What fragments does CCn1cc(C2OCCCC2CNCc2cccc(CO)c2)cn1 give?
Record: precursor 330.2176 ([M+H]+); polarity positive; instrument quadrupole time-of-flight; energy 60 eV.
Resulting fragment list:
# Ion m/z	intensity
121.065	100
77.038	26
91.054	20
109.076	16
107.061	7
80.049	6
81.044	5
119.060	5
181.134	5
135.092	4
69.045	4
133.078	4
103.054	3
65.038	3
